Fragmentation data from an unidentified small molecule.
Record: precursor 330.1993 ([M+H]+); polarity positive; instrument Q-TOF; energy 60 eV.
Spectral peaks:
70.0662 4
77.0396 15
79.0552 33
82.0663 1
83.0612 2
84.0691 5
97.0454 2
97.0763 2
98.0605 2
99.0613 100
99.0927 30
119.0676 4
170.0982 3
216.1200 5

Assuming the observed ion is [M+H]+, M is 330.1993 - 1.0073 = 329.1920 Da.
Even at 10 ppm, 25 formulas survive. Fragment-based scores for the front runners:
C16H25F2N3O2 +1.6 ppm, 100%
C19H24FN3O +5.1 ppm, 98%
C9H22F3N9O +6.3 ppm, 99%
C12H21F2N9 +9.8 ppm, 99%
Coverage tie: C16H25F2N3O2 and C12H21F2N9. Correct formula C16H25F2N3O2, mass error +1.6 ppm, RDBE 5.
Product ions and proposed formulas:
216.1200 C11H16F2NO+, loss of C5H10N2O
119.0676 C6H9F2+, loss of C10H17N3O2
99.0927 C5H11N2+, loss of C11H15F2NO2
99.0613 C6H8F+, loss of C10H18FN3O2
84.0691 C4H8N2+, loss of C12H18F2NO2
70.0662 C4H8N+, loss of C12H18F2N2O2
This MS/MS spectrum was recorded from O=C(CN1CCN(C(=O)C2CCCC(F)(F)C2)CC1)NC1CC1, which has the formula C16H25F2N3O2.
